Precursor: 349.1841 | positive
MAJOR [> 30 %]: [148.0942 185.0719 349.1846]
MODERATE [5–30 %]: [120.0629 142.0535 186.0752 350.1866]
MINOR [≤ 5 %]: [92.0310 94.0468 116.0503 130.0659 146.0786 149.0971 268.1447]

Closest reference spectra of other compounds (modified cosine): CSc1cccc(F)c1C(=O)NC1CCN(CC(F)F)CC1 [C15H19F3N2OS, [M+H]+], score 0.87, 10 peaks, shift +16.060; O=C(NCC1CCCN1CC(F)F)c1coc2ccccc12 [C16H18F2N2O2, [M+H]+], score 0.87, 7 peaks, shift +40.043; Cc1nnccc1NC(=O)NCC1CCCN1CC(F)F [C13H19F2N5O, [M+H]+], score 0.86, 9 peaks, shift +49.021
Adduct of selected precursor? [M+H]+
Best-fit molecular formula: C18H22F2N4O
Q: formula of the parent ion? C18H23F2N4O+
Structural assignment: Cc1cc(C(=O)NC2CCN(CC(F)F)CC2)nn1-c1ccccc1
Putative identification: N-[1-(2,2-difluoroethyl)piperidin-4-yl]-5-methyl-1-phenyl-1H-pyrazole-3-carboxamide
Which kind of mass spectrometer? Bruker timsTOF Pro 2
Collision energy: 20/40/60 eV combined
Collision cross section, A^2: 187.6
